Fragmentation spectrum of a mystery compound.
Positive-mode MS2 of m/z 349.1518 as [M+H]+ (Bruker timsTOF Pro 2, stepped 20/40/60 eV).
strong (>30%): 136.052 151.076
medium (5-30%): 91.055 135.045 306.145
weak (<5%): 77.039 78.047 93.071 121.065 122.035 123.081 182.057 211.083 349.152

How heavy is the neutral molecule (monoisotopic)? 348.1434
Assign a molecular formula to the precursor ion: C16H21N4O5+
For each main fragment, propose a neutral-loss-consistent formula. 151.076 C9H11O2+; 136.052 C6H6N3O+; 135.045 C8H7O2+; 91.055 C7H7+
Lost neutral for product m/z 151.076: C7H10N4O3
What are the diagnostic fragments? 91.055 = benzyl/tropylium; 77.039 = phenyl
What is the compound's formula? C16H20N4O5
Note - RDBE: 9
Which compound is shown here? methyl 2-[3-({[(2,3-dimethoxyphenyl)methyl]carbamoyl}amino)-1H-pyrazol-1-yl]acetate
Output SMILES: COC(=O)Cn1ccc(NC(=O)NCc2cccc(OC)c2OC)n1
